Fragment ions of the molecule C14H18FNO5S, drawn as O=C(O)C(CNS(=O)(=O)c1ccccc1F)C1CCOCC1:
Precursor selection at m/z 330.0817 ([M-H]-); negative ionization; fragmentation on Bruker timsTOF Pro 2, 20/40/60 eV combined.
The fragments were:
174.004, 100% C6H5FNO2S-
330.082, 20% C14H17FNO5S-
153.997, 15% C6H4NO2S-
77.965, 13% NO2S-
110.041, 7%
Collision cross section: 171.4
